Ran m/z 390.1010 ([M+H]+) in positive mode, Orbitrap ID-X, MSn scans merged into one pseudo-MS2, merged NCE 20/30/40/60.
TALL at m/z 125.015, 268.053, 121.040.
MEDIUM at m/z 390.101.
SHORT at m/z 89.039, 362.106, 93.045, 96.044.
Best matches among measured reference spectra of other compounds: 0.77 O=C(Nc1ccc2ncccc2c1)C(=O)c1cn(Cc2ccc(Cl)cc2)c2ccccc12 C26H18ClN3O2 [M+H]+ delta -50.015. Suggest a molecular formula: C22H16ClN3O2. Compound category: N-alkylindoles. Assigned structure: O=C(Nc1ccncc1)C(=O)c1cn(Cc2ccc(Cl)cc2)c2ccccc12. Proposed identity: Indibulin.
